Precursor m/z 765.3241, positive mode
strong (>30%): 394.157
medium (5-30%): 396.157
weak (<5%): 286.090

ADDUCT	[2M+Na]+
FORMULA	C20H25N3O2S
SMILES	Cc1ccc(NC(=O)C2CCCN(C(=O)c3ccc(C(C)C)s3)C2)nc1
NAME	N-(5-methylpyridin-2-yl)-1-[5-(propan-2-yl)thiophene-2-carbonyl]piperidine-3-carboxamide
INSTRUMENT	Bruker timsTOF Pro 2
COLLISION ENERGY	60 eV
CCS	271.1
